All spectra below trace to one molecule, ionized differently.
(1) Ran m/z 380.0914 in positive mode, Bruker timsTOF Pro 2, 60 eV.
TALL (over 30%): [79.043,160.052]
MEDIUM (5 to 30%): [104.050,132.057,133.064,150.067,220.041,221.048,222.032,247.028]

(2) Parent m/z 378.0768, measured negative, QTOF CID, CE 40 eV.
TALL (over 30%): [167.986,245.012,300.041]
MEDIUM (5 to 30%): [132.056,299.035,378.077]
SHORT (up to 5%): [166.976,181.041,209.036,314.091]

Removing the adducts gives 379.0841 from 380.0914 as [M+H]+, 379.0841 from 378.0768 as [M-H]-.
Question: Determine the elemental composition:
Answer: C19H14ClN5O2
Question: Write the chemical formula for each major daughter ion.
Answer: from the [M+H]+ precursor, 247.028 C12H8ClN2O2+, 221.048 C11H10ClN2O+, 79.043 C5H5N+
Question: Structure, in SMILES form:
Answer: c1cc(Oc2ccc(NC(=O)c3cnc4n[nH]c(C)c4c3)cc2Cl)ccn1
Question: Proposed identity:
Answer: N-[3-chloro-4-(pyridin-4-yloxy)phenyl]-3-methyl-2H-pyrazolo[3,4-b]pyridine-5-carboxamide
